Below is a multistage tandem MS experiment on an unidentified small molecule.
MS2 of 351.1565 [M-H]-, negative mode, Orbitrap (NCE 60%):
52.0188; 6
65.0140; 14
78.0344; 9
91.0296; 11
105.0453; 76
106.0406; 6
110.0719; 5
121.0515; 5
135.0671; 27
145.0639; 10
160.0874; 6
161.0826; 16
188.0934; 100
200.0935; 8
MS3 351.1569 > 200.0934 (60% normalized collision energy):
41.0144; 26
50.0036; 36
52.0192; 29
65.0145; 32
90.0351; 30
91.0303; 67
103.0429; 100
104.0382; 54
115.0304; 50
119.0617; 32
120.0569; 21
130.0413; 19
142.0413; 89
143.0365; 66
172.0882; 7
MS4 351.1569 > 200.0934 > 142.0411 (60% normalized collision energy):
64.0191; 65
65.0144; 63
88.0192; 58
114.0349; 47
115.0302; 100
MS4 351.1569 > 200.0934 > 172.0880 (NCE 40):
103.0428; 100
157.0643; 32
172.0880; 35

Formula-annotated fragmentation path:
C18H19N6O2- -(C8H9NO2)-> C10H10N5- -(C2H6N2)-> C8H4N3-
C18H19N6O2- -(C8H9NO2)-> C10H10N5- -(N2)-> C10H10N3-
{"formula": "C18H20N6O2", "smiles": "CCc1nc(C2CN(C(=O)c3ccc(OC)cc3)Cc3cn[nH]c32)n[nH]1", "name": "3-ethyl-5-[5-(4-methoxybenzoyl)-2H,4H,5H,6H,7H-pyrazolo[4,3-c]pyridin-7-yl]-4H-1,2,4-triazole"}
